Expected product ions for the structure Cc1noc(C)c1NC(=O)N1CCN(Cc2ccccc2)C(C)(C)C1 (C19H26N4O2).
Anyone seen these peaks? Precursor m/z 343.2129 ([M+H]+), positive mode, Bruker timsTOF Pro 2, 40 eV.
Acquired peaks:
81.0703 28 C6H9+
91.0547 999 C7H7+
96.0811 20 C6H10N+
98.0971 208 C6H12N+
100.1125 79 C6H14N+
108.0811 27 C7H10N+
134.0971 274 C9H12N+
141.1029 76 C7H13N2O+
153.1028 57 C8H13N2O+
180.0897 24 C9H12N2O2+
205.1709 183 C13H21N2+
236.1403 669 C12H18N3O2+
